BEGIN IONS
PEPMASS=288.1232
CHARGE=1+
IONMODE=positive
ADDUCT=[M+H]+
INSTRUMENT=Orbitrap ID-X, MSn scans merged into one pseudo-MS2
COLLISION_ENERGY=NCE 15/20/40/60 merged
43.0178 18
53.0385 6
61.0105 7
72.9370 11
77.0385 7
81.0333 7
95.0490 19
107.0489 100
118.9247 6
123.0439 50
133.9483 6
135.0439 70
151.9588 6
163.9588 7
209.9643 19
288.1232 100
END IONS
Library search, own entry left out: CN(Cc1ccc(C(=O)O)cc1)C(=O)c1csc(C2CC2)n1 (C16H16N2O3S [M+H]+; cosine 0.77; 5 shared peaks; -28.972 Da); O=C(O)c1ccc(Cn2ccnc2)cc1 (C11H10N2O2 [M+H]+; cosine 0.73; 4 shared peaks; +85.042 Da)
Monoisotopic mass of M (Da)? 287.1158
Neutral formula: C16H17NO4
Parent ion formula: C16H18NO4+
Identify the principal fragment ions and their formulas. 135.0439 C8H7O2+, 123.0439 C7H7O2+, 107.0489 C7H7O+, 95.0490 C6H7O+, 81.0333 C5H5O+, 77.0385 C6H5+, 53.0385 C4H5+, 43.0178 C2H3O+
What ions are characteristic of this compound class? 77.0385 = phenyl
Canonical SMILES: Cc1cc(C(=O)N(C)Cc2ccc(C(=O)O)cc2)c(C)o1
